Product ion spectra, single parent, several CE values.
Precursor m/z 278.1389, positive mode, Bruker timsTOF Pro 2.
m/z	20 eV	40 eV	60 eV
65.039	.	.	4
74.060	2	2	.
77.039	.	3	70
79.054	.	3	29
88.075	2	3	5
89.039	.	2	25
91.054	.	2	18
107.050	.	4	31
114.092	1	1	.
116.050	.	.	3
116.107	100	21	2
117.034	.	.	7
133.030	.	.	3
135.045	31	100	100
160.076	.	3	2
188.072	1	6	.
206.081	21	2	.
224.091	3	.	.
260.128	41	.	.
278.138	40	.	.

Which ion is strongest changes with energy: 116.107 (C6H14NO+) at the low end, 135.045 (C8H7O2+) at the high end.
Selected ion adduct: [M+H]+. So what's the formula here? C15H19NO4. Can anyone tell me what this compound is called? 3-[2-(5-methyl-1,4-oxazepan-4-yl)-2-oxoethyl]benzoic acid. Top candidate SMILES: CC1CCOCCN1C(=O)Cc1cccc(C(=O)O)c1.
